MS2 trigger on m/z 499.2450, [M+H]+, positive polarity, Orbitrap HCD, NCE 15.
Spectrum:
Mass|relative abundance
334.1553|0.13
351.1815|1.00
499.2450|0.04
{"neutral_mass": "498.2379", "formula": "C28H30N6O3", "fragments": "351.1815 C20H23N4O2+, 334.1553 C20H20N3O2+", "class": "Organoheterocyclic compounds > Benzodiazepines > 1,4-benzodiazepines", "smiles": "CNc1cccc(NC(=O)NC2N=C(c3ccccn3)c3ccccc3N(CC(=O)C(C)(C)C)C2=O)c1", "name": "Sograzepide"}
